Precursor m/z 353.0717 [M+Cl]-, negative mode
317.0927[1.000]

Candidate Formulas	C16H15FN2O4 (+2.2 ppm), C8H19FN4O6S (+4.3 ppm), C16H18N2O3S (-4.8 ppm), C10H17F3N2O6 (-4.9 ppm); 34 CHNOPSFCl formulas within 5 ppm
Formula	C16H15FN2O4
Smiles	c1cc(CC)ccc1OCC(=O)Nc1ccc(F)c([N+](=O)[O-])c1
Instrument	Orbitrap ID-X
Collision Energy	NCE 15
